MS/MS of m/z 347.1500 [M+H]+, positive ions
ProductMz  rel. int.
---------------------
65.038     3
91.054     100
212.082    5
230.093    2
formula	C20H18N4O2
fragments	91.054 C7H7+
rdbe	14
groups	benzene ring; imidazole; pyrimidine
smiles	c1ccccc1-c1nc2c(c(=O)n(C)c(=O)n2Cc2ccccc2)n1C
name	3-benzyl-1,7-dimethyl-8-phenyl-3,7-dihydro-1H-purine-2,6-dione
instrument	Orbitrap ID-X
collision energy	NCE 60
